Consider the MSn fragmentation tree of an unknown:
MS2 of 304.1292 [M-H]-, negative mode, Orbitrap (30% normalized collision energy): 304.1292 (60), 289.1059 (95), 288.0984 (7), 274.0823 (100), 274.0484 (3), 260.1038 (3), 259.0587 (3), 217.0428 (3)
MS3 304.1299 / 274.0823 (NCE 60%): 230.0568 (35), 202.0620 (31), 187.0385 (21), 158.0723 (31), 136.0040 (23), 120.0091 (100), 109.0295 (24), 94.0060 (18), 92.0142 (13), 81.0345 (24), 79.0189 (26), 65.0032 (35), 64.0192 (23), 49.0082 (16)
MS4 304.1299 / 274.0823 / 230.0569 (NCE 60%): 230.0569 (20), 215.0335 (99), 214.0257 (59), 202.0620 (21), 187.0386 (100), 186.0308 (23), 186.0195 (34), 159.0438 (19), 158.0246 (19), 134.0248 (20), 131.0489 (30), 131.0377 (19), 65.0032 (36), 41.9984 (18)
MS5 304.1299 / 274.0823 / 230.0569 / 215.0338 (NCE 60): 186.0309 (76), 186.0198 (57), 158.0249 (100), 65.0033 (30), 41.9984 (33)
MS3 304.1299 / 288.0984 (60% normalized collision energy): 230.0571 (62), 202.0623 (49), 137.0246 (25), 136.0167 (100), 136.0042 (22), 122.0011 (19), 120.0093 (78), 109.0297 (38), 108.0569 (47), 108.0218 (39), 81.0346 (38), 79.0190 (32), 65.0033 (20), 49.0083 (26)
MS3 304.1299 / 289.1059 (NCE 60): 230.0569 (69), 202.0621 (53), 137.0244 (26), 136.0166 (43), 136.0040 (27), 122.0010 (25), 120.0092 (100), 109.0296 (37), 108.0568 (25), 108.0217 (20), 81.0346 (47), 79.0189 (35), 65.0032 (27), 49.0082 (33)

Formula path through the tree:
C15H18N3O4-, minus C2H6 gives C13H12N3O4-
C15H18N3O4-, minus CH4 gives C14H14N3O4-
C15H18N3O4-, minus CH3 gives C14H15N3O4-
FORMULA: C15H19N3O4
SMILES: COc1cc(C(=O)Nc2cc(C)nn2C)cc(OC)c1OC
